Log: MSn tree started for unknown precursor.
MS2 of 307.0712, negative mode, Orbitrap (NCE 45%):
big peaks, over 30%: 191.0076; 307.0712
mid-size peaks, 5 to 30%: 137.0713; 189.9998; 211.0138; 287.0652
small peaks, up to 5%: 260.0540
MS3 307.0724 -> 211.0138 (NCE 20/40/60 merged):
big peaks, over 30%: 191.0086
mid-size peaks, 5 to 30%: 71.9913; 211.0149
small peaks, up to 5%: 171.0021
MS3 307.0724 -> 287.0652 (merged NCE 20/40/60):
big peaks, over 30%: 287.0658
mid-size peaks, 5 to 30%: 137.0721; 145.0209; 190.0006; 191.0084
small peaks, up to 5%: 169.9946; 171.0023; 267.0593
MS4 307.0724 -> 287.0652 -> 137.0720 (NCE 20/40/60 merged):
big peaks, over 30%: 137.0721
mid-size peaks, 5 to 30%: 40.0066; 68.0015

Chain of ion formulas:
C15H13F2N2OS- -(C6H8O)-> C9H5F2N2S-
C15H13F2N2OS- -(FH)-> C15H12FN2OS-
1. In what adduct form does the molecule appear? [M-H]-
2. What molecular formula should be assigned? C15H14F2N2OS
3. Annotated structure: O=C(Nc1nc(-c2ccc(F)cc2F)cs1)C1CCCC1
